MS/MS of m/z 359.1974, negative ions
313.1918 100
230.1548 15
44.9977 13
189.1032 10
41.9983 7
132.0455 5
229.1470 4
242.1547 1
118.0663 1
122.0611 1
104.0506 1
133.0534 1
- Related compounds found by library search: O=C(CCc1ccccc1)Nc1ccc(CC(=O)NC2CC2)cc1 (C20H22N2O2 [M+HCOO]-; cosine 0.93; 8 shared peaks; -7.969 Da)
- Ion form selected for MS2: [M+HCOO]-
- Anyone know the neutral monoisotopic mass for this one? 314.1994
- Which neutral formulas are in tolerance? C19H26N2O2 (-0.7 ppm), C10H28FN6O2P (-1.1 ppm), C11H28ClFN6O (-1.6 ppm), C14H26F4N2O (+3.4 ppm); 11 CHNOPSFCl formulas within 5 ppm
- From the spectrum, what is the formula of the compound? C19H26N2O2
- Degrees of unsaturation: 8
- What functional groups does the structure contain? amide; benzene ring
- Canonical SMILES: c1(NC(=O)CCC2CCCC2)ccc(CC(=O)NC2CC2)cc1
- Instrument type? Orbitrap ID-X, MSn scans merged into one pseudo-MS2
- Energy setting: NCE 15/20/40/60 merged
